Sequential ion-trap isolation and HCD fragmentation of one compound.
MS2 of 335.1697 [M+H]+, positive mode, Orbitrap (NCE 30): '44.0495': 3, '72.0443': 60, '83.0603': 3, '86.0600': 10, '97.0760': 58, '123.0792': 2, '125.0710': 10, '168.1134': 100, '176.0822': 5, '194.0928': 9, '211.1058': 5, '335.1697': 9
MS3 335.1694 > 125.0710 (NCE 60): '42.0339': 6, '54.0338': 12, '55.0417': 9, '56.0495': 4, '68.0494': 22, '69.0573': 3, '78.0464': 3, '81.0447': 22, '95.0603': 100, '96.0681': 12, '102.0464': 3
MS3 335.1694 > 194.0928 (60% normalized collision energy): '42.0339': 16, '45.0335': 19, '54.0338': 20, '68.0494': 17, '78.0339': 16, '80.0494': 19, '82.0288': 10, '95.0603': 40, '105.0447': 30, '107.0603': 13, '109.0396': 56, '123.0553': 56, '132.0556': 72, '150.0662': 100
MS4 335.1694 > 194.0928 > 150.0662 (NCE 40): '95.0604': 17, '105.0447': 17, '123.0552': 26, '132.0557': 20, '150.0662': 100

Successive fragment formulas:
C14H22F3N4O2+ -(C8H13F3N2O)-> C6H9N2O+
C14H22F3N4O2+ -(C5H10F3N)-> C9H12N3O2+ -(C2H4O)-> C7H8N3O+
Molecular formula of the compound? C14H21F3N4O2
What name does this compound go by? 2-(1-methyl-1H-pyrazol-5-yl)-N-[(2S)-1,1,1-trifluoro-3-methylbutan-2-yl]morpholine-4-carboxamide
SMILES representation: CC(C)C(NC(=O)N1CCOC(c2ccnn2C)C1)C(F)(F)F
